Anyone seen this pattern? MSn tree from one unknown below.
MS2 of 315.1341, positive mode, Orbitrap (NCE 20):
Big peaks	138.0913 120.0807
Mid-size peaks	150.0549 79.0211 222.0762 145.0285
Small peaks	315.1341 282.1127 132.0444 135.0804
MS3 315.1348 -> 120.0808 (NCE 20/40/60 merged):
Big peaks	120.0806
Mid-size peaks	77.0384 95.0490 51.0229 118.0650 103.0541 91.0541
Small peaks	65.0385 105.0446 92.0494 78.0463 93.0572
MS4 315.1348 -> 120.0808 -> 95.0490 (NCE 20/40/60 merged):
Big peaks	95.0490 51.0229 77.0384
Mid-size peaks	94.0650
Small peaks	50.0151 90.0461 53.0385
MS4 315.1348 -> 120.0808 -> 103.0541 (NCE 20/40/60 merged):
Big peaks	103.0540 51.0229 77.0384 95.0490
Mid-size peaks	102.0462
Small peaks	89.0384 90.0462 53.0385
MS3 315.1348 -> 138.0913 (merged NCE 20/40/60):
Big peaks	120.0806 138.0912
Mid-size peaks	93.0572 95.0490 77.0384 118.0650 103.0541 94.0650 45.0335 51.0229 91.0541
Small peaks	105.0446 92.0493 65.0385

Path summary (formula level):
C17H19N2O4+ -(C9H9NO4)-> C8H10N+ -(H3N)-> C8H7+
C17H19N2O4+ -(C9H7NO3)-> C8H12NO+
What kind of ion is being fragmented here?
[M+H]+
Which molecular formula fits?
C17H18N2O4
Q: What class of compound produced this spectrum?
Benzene and substituted derivatives / Phenylacetamides
Chemical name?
HPOB
Assigned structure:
O=C(NO)c1ccc(CC(=O)N(CCO)c2ccccc2)cc1
